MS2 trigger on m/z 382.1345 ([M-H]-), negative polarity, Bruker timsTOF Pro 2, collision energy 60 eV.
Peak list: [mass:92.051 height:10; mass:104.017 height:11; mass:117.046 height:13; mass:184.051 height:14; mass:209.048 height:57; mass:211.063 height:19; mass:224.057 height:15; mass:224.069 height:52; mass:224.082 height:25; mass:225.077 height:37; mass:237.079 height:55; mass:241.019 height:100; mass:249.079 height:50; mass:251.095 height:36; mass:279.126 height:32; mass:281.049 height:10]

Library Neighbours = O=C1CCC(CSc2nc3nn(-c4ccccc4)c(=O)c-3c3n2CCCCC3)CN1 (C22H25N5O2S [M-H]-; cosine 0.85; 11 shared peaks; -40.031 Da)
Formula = C19H21N5O2S
Fragments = 241.019 C11H5N4OS-; 237.079 C13H9N4O-; 209.048 C11H5N4O-
Smiles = C(=O)(CSc1nc2nn(-c3ccccc3)c(=O)c-2c2n1CCCCC2)NC
